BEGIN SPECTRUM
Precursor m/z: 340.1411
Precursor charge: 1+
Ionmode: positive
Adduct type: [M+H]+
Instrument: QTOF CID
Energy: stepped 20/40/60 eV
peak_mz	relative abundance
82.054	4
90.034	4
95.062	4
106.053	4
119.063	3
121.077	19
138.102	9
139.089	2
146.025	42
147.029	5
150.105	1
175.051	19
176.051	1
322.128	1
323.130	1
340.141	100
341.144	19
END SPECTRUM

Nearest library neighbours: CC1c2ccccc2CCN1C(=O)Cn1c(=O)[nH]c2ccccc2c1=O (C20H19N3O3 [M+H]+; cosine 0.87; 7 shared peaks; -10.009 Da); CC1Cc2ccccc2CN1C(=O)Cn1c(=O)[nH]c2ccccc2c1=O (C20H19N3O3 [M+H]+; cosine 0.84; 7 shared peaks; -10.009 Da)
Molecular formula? C17H17N5O3
What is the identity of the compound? 2-(2,4-dioxo-1,2,3,4-tetrahydroquinazolin-3-yl)-N-{5H,6H,7H,8H-imidazo[1,2-a]pyridin-6-yl}acetamide
Translate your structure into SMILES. O=C(Cn1c(=O)[nH]c2ccccc2c1=O)NC1CCc2nccn2C1
